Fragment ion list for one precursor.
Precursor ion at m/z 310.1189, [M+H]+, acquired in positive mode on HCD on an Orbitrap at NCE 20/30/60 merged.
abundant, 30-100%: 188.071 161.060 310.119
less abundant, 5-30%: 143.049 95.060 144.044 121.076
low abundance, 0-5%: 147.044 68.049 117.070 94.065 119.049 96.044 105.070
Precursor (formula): C17H16N3O3+. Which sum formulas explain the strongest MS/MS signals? 188.071 C11H10NO2+, 144.044 C9H6NO+, 143.049 C10H7O+, 121.076 C7H9N2+, 95.060 C5H7N2+. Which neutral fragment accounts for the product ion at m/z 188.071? C6H6N2O. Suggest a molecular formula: C17H15N3O3. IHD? 12. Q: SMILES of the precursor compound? Cc1ccc2c(c1)C(=O)N(C(C)C(=O)Nc1cccnc1)C2=O.
